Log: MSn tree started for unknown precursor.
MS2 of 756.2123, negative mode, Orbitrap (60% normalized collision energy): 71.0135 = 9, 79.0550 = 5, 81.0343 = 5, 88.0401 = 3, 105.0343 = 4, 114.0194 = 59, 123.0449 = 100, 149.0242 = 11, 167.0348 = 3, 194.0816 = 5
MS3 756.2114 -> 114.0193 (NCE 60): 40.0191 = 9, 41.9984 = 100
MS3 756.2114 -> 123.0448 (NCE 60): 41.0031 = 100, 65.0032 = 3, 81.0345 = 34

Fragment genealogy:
C36H38NO17- -(C32H34O14)-> C4H4NO3-
C36H38NO17- -(C29H31NO15)-> C7H7O2-
adduct: [M-H]-
formula: C36H39NO17
smiles: COc1cc(C)c(C(=O)Oc2cc(C)c(C(=O)Oc3cc(C)c(C(=O)NC(C)C(=O)O)c(O)c3)c(OC3OC(CO)C(O)C(O)C3OC(C)=O)c2)c(O)c1
name: Amidepsine I
